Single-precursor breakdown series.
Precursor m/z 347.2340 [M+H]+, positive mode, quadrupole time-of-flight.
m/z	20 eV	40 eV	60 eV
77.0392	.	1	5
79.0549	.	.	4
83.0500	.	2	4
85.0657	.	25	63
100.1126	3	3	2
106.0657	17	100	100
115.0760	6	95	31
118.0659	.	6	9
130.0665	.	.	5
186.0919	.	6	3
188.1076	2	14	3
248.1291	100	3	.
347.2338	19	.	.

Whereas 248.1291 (C14H18NO3+) is the most intense fragment under gentle conditions, 106.0657 (C7H8N+) prevails under harsh ones.
FRAGMENTS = 248.1291 C14H18NO3+; 188.1076 C12H14NO+; 115.0760 C6H11O2+; 106.0657 C7H8N+; 85.0657 C5H9O+
FORMULA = C20H30N2O3
SMILES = COC1(C(=O)Nc2ccc(CN3CCCC(C)C3)cc2)CCOCC1
